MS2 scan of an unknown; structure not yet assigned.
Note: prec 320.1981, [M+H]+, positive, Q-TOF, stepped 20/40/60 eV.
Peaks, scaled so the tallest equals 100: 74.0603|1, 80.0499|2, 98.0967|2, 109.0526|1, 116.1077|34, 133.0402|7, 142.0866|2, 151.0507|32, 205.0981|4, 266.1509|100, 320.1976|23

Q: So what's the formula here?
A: C17H25N3O3
Q: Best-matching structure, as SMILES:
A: CCC1CN(C(=O)NCc2ccnc(OCC3CC3)c2)CCO1
